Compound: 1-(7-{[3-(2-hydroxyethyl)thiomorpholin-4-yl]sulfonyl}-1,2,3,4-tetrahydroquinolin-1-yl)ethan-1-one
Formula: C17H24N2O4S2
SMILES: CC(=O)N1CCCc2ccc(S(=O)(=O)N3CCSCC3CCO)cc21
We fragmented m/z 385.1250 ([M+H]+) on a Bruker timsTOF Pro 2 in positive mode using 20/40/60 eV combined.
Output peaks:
++, 5-30%: [132.081 [C9H10N+] / 146.061 [C9H8NO+] / 180.048 [C9H10NOS+] / 224.070 / 339.084 [C15H19N2O3S2+] / 369.112]
+++, >30%: [101.030 [C4H7NS+] / 174.092 [C11H12NO+] / 222.059 [C11H12NO2S+] / 367.116 [C17H23N2O3S2+]]
CCS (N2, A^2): 181.6
